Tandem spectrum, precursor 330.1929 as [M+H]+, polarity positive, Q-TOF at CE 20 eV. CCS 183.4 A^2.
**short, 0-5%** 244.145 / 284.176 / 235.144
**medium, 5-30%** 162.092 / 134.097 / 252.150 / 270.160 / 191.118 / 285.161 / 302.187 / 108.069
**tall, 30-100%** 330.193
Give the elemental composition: C17H23N5O2. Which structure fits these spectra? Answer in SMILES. n1cc(C(C)(C)C)ccc1C(=O)N1CC(OC)C(c2c[nH]nn2)C1. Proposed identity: 5-tert-butyl-2-[(3S,4S)-3-methoxy-4-(1H-1,2,3-triazol-4-yl)pyrrolidine-1-carbonyl]pyridine.
